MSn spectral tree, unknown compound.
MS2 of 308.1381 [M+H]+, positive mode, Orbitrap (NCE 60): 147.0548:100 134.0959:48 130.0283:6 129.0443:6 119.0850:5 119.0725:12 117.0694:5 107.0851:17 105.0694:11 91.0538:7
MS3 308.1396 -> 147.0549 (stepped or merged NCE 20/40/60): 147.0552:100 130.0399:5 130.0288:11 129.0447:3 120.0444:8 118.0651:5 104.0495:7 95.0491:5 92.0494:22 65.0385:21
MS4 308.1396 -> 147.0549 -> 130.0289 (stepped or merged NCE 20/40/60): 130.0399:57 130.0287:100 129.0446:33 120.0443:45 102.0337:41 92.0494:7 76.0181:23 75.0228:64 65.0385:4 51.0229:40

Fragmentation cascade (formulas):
C18H18N3O2+ -(C10H11NO)-> C8H7N2O+ -(H3N)-> C8H4NO+
FORMULA: C18H17N3O2
SMILES: Cc1ccc(C)c(NC(=O)Cn2cnc3ccccc3c2=O)c1
